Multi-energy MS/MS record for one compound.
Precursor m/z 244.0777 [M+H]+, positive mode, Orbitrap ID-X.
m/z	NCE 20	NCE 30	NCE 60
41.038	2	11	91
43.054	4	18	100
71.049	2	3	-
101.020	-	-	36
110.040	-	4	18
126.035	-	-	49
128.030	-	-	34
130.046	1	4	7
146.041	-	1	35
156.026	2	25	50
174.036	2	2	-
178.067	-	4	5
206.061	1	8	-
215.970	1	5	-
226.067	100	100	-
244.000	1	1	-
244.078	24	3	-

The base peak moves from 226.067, C11H10F2NO2+, at the lowest energy to 43.054, C3H7+, at the highest.
1. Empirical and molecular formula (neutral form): C11H11F2NO3
2. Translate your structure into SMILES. O=C(O)c1cc(NC(=O)C(C)C)c(F)cc1F
3. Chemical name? 2,4-difluoro-5-(2-methylpropanamido)benzoic acid
